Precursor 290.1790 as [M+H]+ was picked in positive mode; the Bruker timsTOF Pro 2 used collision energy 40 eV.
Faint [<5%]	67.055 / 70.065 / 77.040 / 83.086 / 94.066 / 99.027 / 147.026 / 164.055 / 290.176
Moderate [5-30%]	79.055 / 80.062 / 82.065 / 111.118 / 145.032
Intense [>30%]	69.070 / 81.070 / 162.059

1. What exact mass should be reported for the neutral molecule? 289.1712
2. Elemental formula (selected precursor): C14H28NO3S+
3. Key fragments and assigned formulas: 162.059 C6H12NO2S+; 81.070 C6H9+; 69.070 C5H9+
4. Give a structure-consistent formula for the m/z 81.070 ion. C6H9+
5. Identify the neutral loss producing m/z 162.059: C8H16O
6. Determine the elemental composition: C14H27NO3S
7. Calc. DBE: 2
8. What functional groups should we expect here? alcohol; secondary amine
9. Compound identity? 4-{[(3,5-dimethylcyclohexyl)amino]methyl}-4-hydroxy-1lambda6-thiane-1,1-dione
10. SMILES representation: CC1CC(C)CC(NCC2(O)CCS(=O)(=O)CC2)C1
